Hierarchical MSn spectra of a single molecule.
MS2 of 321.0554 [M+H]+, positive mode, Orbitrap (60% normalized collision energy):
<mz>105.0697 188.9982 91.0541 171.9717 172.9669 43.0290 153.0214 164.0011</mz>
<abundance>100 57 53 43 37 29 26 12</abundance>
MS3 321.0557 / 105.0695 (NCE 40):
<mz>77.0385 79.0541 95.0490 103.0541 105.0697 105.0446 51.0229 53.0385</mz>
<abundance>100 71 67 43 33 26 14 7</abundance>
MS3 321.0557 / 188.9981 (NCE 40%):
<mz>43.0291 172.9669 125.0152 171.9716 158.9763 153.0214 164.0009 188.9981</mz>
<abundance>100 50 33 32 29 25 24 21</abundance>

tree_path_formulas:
C16H15Cl2N2O+, minus C8H6Cl2N2O gives C8H9+
C16H15Cl2N2O+, minus C9H8O gives C7H7Cl2N2+
What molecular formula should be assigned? C16H14Cl2N2O. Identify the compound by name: N'-(2,3-dichlorobenzylidene)-3-phenylpropanohydrazide. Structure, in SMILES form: O=C(CCc1ccccc1)NN=Cc1cccc(Cl)c1Cl.
